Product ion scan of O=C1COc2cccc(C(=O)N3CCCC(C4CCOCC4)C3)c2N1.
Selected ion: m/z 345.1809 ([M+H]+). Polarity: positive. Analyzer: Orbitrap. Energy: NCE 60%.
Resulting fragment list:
65.0383 8 C5H5+
84.0804 2 C5H10N+
92.0491 24 C6H6N+
93.0332 3 C6H5O+
95.0488 5 C6H7O+
120.0440 11 C7H6NO+
138.0546 16
148.0389 27 C8H6NO2+
166.0497 4
170.1537 25 C10H20NO+
176.0340 100 C9H6NO3+
194.0445 3
